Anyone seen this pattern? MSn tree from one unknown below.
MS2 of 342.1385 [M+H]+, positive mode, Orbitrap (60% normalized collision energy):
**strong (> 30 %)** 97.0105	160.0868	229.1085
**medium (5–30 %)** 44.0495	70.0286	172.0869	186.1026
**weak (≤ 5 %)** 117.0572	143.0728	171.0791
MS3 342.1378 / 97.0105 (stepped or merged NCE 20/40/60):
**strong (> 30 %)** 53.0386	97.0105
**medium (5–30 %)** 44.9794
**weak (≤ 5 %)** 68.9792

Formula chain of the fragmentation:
C17H20N5OS+, minus C12H15N5O gives C5H5S+
1. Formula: C17H19N5OS
2. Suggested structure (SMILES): Cc1cc(-c2cccnc2)nn1CCNC(=O)NCc1cccs1
